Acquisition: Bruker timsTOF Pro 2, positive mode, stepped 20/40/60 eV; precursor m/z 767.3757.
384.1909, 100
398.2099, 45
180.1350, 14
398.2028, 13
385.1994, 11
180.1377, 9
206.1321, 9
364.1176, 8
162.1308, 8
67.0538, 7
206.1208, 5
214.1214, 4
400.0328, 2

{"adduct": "[2M+H]+", "formula": "C21H25N3O4", "smiles": "Cc1cc(C(=O)Nc2ccc3c(c2)NC(=O)C(C)O3)c(C)n1C1CCCOC1"}
